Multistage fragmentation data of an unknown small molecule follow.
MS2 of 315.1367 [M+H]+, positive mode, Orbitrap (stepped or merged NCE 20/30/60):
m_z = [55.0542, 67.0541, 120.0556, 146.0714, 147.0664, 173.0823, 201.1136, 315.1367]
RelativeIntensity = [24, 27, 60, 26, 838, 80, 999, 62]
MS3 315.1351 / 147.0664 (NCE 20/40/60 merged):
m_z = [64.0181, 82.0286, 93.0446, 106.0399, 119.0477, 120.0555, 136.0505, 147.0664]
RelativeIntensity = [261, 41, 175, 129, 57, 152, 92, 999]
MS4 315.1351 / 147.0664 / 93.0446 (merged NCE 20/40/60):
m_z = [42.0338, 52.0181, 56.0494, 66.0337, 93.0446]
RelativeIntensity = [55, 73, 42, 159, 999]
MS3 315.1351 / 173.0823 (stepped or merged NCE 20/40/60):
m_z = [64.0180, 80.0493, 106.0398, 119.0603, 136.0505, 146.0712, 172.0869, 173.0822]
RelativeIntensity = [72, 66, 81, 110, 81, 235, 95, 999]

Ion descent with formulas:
C15H16FN6O+, minus C8H9FN2O gives C7H7N4+, minus C2H2N2 gives C5H5N2+
C15H16FN6O+, minus C6H7FN2O gives C9H9N4+
1. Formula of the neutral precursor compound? C15H15FN6O
2. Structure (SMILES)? Fc1cnc(OC2CCN(c3nccn4nccc34)CC2)nc1
